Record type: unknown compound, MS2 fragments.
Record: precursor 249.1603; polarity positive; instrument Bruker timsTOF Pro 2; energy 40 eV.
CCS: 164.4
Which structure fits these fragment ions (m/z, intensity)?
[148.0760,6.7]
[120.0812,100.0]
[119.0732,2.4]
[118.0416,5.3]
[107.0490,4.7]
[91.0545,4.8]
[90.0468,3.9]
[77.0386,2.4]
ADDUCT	[M+H]+
NEUTRAL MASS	248.1525
PRECURSOR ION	C14H21N2O2+
FRAGMENTS	148.0760 C9H10NO+; 120.0812 C8H10N+; 118.0416 C8H6O+; 107.0490 C7H7O+; 91.0545 C7H7+
DIAGNOSTIC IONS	91.0545 = benzyl/tropylium; 77.0386 = phenyl
FORMULA	C14H20N2O2
RDBE	6
GROUPS	amide, benzene ring
SMILES	CNC(=O)c1ccc(CN(C)C(=O)C(C)C)cc1
